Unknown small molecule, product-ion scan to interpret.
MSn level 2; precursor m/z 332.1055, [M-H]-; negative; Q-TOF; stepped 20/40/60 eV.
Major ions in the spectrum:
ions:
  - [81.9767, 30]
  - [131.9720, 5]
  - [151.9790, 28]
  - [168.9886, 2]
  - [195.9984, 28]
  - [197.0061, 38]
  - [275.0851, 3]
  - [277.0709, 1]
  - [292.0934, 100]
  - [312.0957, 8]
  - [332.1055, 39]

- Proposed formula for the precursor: C14H17F3N3OS-
- Proposed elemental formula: C14H18F3N3OS
- Canonical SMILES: CN(Cc1nc(C(F)(F)F)cs1)C(=O)NCC1CC=CCC1
- What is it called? 1-[(cyclohex-3-en-1-yl)methyl]-3-methyl-3-{[4-(trifluoromethyl)-1,3-thiazol-2-yl]methyl}urea
